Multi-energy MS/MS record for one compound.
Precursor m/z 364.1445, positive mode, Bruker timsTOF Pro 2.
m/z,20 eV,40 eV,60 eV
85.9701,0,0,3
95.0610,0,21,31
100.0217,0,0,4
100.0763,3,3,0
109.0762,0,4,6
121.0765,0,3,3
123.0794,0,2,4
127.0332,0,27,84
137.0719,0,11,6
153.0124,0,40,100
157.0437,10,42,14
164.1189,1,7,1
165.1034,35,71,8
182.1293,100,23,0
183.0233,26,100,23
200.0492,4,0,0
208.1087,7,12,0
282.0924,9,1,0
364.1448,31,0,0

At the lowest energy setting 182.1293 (C9H16N3O+) is the base peak; at the highest, 153.0124 (C6H5N2OS+) is.
ADDUCT	[M+H]+
FRAGMENTS	208.1087 C10H14N3O2+, 182.1293 C9H16N3O+, 165.1034 C9H13N2O+, 157.0437 C6H9N2OS+, 153.0124 C6H5N2OS+, 137.0719 C7H9N2O+, 127.0332 C5H7N2S+, 95.0610 C5H7N2+
FORMULA	C16H21N5O3S
SMILES	Cn1cc(C2OCCCC2NC(=O)Nc2nc3c(s2)COCC3)cn1
